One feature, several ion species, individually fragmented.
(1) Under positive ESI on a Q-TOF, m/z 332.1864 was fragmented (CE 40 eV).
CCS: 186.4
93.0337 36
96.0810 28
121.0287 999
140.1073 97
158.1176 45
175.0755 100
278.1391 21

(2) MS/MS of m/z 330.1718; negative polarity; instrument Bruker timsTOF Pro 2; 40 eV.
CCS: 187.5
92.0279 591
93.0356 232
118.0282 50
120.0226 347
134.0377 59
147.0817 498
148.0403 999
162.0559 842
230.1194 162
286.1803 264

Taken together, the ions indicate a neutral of 331.1791 from 332.1864 as [M+H]+; 331.1791 from 330.1718 as [M-H]-.
{"formula": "C19H25NO4", "fragments": "from the [M+H]+ precursor, 175.0755 C11H11O2+; 158.1176 C8H16NO2+; 140.1073 C8H14NO+; 121.0287 C7H5O2+; 93.0337 C6H5O+", "smiles": "C1CC1COc1ccc(C(=O)N2CCCC(CC(=O)O)CC2)cc1"}
